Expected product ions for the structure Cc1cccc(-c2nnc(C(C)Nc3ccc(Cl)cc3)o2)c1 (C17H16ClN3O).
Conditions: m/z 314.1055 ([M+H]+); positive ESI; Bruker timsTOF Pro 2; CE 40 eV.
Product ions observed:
{"peaks": [[91.054, 9, "C7H7+"], [118.065, 22, "C8H8N+"], [119.050, 62], [119.073, 17, "C8H9N+"], [154.042, 100, "C8H9ClN+"], [161.071, 47, "C9H9N2O+"]]}
CCS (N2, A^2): 175.4
